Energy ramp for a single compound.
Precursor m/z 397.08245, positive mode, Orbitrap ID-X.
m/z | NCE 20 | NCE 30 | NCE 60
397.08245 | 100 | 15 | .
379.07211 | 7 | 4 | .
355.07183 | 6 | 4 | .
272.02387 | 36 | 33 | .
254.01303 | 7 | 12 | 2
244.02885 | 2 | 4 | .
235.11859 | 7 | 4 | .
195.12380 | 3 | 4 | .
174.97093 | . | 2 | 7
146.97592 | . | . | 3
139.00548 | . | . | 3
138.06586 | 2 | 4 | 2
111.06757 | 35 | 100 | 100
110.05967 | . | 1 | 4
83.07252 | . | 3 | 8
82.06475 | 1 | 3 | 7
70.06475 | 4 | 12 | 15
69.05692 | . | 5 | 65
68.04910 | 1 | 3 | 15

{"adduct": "[M+H]+", "fragments": "272.02387 C12H12Cl2NO2+, 254.01303 C12H10Cl2NO+, 70.06475 C4H8N+, 69.05692 C4H7N+, 68.04910 C4H6N+", "formula": "C17H18Cl2N4O3", "smiles": "CC(=O)Nc1cnn(C2CCN(C(=O)COc3ccc(Cl)cc3Cl)C2)c1"}
